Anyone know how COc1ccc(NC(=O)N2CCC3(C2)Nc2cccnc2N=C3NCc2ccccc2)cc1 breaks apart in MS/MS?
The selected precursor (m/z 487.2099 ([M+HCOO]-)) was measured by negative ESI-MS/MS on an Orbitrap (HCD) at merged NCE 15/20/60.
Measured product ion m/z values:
Mz <- c(118.0405, 144.0560, 172.0622, 183.0668, 185.0825, 187.0980, 249.1137, 264.1244, 292.1568, 441.2053)
I <- c(6, 2, 3, 3, 16, 24, 17, 2, 100, 6)
ann <- c("C6H4N3-", "C8H6N3-", NA, NA, NA, NA, NA, NA, "C17H18N5-", NA)
